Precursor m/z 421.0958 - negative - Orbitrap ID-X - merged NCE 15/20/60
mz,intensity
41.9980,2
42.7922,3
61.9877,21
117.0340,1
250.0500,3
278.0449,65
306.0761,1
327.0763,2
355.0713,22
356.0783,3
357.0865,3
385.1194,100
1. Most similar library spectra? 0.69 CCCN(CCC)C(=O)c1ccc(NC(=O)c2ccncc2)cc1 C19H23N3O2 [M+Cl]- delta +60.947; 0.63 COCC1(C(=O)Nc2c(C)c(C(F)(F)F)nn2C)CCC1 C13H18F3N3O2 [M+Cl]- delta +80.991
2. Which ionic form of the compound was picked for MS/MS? [M+Cl]-
3. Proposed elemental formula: C23H18N2O4
4. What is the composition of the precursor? C23H18ClN2O4-
5. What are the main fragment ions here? 385.1194 C23H17N2O4-, 355.0713 C21H11N2O4-, 278.0449 C16H8NO4-
6. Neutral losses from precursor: ClH (hydrogen chloride) to 385.1194
7. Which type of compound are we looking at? Flavonoids
8. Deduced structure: CCOc1ccccc1-c1cc(=O)c2ccc(NC(=O)c3ccncc3)cc2o1
